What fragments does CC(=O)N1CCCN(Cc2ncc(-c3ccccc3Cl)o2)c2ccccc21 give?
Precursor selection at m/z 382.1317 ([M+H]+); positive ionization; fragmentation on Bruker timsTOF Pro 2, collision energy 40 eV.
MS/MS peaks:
+++ over 30%:
137.016; 148.100; 161.108; 192.022
++ 5 to 30%:
119.061; 133.077; 147.093; 203.119
+ up to 5%:
120.069; 130.066; 138.996; 340.122
